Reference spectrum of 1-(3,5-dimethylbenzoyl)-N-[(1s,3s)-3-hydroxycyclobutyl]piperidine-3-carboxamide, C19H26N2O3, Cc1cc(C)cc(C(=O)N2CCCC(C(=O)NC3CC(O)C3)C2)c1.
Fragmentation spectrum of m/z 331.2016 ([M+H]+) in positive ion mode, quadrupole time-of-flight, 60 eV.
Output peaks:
77.040 ... 20 [C6H5+]
79.056 ... 24 [C6H7+]
103.055 ... 21 [C8H7+]
105.071 ... 100 [C8H9+]
133.066 ... 41 [C9H9O+]
